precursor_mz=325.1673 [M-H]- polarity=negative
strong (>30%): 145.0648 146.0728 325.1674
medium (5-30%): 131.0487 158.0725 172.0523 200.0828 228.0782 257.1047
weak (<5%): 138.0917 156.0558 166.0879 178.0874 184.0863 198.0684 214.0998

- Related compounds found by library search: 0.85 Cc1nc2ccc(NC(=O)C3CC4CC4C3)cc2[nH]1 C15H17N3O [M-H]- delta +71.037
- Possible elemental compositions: C18H22N4O2 (+0.9 ppm), C10H26N6O4S (+2.9 ppm), C17H27ClN2O2 (-4.7 ppm), C14H30O6S (-5.3 ppm), C11H27FN6S2 (+7.1 ppm); 33 CHNOPSFCl formulas within 10 ppm
- Identify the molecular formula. C18H22N4O2
- Main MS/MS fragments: 257.1047 C13H13N4O2-, 172.0523 C9H6N3O-, 146.0728 C8H8N3-
- Propose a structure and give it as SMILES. Cc1nc2cc(NC(=O)C3CC(=O)N(C4CCCC4)C3)ccc2[nH]1
- So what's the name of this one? 1-cyclopentyl-N-(2-methyl-1H-1,3-benzodiazol-5-yl)-5-oxopyrrolidine-3-carboxamide
- Instrument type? Bruker timsTOF Pro 2
- Which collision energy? 40 eV
- Collision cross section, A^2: 179.4
